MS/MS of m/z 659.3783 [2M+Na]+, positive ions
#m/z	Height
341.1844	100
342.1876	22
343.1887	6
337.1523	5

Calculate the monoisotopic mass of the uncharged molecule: 318.1943
What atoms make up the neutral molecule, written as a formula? C18H26N2O3
MS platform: Bruker timsTOF Pro 2
Which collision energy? 60 eV
CCS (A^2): 250.2
